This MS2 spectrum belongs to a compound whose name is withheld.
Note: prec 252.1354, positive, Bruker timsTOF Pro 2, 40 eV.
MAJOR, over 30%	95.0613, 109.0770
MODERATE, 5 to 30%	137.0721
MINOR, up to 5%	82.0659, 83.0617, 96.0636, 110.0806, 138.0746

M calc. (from [M+H]+): 252.1354 - 1.0073 = 251.1281 Da
10 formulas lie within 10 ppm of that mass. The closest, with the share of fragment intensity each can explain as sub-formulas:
C9H18FN3O4 0.0 ppm, 97%
C10H22NO4P -2.1 ppm, 96%
C12H17N3O3 +4.5 ppm, 97%
C10H19F2N3S +5.4 ppm, 86%
Fragment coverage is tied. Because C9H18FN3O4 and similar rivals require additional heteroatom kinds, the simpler C12H17N3O3 is chosen (+4.5 ppm; RDBE 6).
Product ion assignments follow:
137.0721 C7H9N2O+, loss of C5H9NO2
109.0770 C6H9N2+, loss of C6H9NO3
95.0613 C5H7N2+, loss of C7H11NO3
Suggested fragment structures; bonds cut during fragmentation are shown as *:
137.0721 *C(=O)CCc1ccn(C)n1
109.0770 *CCc1ccn(C)n1
95.0613 *Cc1ccn(C)n1
The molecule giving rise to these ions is Cn1ccc(CCC(=O)N2CCCC2C(=O)O)n1 (C12H17N3O3).
